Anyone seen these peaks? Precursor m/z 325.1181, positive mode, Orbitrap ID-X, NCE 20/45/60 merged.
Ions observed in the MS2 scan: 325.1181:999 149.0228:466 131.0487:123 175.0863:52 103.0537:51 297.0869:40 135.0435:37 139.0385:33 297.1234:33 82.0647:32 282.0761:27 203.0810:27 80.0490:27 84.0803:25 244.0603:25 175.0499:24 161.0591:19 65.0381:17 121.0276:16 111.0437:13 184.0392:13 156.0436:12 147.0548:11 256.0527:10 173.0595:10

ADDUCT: [M+H]+
FORMULA: C18H16N2O4
SMILES: N#Cc1c(N2CCCCC2)cc(-c2ccc3c(c2)OCO3)oc1=O
